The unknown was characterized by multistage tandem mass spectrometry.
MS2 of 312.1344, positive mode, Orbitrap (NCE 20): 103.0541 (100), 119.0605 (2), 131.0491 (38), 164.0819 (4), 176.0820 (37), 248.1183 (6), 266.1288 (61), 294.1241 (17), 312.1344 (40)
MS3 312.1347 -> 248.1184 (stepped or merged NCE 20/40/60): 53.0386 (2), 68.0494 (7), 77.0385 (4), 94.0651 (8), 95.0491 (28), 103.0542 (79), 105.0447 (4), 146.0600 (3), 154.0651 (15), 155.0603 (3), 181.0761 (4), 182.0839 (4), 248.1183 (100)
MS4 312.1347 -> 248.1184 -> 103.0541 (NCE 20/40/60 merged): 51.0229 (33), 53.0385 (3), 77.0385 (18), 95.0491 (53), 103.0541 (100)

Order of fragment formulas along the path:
C17H18N3O3+ -(CH4O3)-> C16H14N3+ -(C8H7N3)-> C8H7+
adduct: [M+H]+
formula: C17H17N3O3
smiles: O=C(NCC(C(=O)O)c1ccccc1)c1ccnc(C2CC2)n1
